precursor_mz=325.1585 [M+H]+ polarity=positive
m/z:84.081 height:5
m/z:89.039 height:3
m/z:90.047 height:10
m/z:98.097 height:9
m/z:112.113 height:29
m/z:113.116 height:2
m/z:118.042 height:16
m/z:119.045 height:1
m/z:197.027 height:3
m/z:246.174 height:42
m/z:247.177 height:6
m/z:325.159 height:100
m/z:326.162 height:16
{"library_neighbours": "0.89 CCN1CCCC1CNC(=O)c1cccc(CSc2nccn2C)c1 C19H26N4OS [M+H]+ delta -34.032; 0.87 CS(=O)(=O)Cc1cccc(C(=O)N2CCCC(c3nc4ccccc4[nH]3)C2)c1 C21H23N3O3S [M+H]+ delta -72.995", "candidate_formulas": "C16H24N2O3S (+1.4 ppm), C14H26FO5P (+3.2 ppm), C21H21FO2 (-4.1 ppm); 40 CHNOPSFCl formulas within 10 ppm", "formula": "C16H24N2O3S", "smiles": "CCN1CCCC1CNC(=O)c1ccc(CS(C)(=O)=O)cc1", "instrument": "Bruker timsTOF Pro 2", "collision_energy": "stepped 20/40/60 eV", "ccs": "183.2"}
